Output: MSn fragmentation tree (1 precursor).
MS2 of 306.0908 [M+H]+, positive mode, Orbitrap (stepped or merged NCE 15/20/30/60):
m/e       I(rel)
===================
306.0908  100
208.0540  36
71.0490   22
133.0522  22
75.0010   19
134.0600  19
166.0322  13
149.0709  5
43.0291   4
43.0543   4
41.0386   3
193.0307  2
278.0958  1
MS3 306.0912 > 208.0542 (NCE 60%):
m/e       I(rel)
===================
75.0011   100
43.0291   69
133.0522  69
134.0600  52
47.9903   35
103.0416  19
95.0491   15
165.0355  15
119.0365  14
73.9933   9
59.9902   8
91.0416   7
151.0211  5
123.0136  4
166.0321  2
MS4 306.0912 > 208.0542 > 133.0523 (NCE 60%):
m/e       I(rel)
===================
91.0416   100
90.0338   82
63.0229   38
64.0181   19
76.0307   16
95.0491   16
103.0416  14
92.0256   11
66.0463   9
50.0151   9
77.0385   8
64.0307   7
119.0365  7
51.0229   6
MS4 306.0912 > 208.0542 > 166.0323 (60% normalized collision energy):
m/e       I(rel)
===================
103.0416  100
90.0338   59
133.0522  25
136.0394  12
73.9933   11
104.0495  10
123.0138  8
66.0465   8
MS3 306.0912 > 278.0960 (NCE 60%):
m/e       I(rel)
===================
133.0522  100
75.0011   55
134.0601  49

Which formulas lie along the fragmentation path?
C14H16N3O3S+ -(C5H6O2)-> C9H10N3OS+ -(CH2N2)-> C8H8NOS+
C14H16N3O3S+ -(CO)-> C13H16N3O2S+
Empirical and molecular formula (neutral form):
C14H15N3O3S
Deduced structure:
COc1ccc(-c2nnc(NC(=O)C3CCCO3)s2)cc1
